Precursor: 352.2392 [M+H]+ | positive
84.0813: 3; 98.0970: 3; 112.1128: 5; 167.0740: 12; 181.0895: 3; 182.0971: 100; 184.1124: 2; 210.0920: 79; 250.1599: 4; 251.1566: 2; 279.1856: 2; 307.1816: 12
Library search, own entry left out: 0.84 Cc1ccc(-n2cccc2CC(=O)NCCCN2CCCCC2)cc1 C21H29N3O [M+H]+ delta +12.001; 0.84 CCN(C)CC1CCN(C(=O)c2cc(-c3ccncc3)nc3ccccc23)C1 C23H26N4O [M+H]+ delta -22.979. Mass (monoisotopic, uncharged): 351.2311. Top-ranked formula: C22H29N3O. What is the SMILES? Cc1ccc2nc(C3CC3)cc(C(=O)N(C)CC3(N(C)C)CCC3)c2c1. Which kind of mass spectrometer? Bruker timsTOF Pro 2. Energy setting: 40 eV. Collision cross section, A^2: 194.6.
